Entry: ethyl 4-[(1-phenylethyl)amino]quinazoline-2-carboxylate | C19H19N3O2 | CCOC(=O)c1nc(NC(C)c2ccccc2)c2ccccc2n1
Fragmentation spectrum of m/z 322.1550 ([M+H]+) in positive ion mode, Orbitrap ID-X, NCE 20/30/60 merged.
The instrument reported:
79.054 6
105.070 80
144.056 19
146.071 21
162.066 95
190.061 17
218.092 100
322.155 62
